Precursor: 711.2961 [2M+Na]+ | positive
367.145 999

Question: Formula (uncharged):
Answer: C19H21FN2O3
Question: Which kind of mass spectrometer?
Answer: Bruker timsTOF Pro 2
Question: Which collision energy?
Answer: 40 eV
Question: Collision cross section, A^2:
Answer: 248.3
